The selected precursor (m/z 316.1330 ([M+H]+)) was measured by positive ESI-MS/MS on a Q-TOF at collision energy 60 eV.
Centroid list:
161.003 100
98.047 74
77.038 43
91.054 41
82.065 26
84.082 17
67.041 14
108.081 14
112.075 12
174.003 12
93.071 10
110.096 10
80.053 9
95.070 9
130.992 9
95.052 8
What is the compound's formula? C13H21N3O4S
Identify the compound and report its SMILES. Cc1onc(N)c1S(=O)(=O)N1CCC(C2CCCO2)CC1
Record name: 5-methyl-4-{[4-(oxolan-2-yl)piperidin-1-yl]sulfonyl}-1,2-oxazol-3-amine
